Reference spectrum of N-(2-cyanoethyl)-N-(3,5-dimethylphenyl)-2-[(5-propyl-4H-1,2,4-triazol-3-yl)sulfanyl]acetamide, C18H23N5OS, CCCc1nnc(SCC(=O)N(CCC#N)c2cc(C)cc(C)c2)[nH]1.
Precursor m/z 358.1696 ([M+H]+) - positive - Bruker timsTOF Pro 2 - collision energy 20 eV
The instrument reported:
156.059 22
175.124 17
184.054 85
186.050 5
358.170 100
CCS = 188.7
